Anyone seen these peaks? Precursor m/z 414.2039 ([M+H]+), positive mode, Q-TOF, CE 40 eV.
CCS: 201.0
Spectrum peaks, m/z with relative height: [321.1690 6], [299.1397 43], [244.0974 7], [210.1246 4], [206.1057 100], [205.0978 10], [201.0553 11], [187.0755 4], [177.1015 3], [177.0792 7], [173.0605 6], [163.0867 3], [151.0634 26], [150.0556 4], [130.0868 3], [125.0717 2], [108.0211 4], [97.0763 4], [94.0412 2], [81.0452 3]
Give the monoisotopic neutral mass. 413.1951
What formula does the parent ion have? C22H28N3O5+
Identify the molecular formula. C22H27N3O5
Assigned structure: O(Cc1ccc(C(=O)N2CCN(CC(=O)N3CCOCC3)CC2)o1)c1ccccc1
